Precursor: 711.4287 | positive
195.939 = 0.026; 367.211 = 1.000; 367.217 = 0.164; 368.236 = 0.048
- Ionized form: [2M+Na]+
- Elemental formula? C19H28N4O2
- Which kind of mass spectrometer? Bruker timsTOF Pro 2
- Collision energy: 60 eV
